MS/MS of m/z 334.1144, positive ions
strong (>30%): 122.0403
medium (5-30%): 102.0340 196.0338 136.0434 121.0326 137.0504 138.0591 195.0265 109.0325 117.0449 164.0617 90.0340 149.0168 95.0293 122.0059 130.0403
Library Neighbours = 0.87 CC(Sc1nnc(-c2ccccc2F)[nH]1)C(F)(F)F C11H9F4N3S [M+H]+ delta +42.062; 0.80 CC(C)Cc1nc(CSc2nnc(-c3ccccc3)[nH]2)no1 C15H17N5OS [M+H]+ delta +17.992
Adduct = [M+H]+
Candidate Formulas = C10H19F3N3O4P (+1.8 ppm), C15H16FN5OS (+3.5 ppm), C7H12F5N9O (-4.1 ppm), C11H25Cl2N3O2S (+8.0 ppm), C13H16N7O2P (-9.6 ppm); 63 CHNOPSFCl formulas within 10 ppm
Formula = C15H16FN5OS
Fragments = 196.0338 C8H7FN3S+, 164.0617 C8H7FN3+, 95.0293 C6H4F+
Smiles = CC(C)Cc1nc(CSc2nnc(-c3ccccc3F)[nH]2)no1
Instrument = Bruker timsTOF Pro 2
Collision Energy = 60 eV
Ccs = 176.7
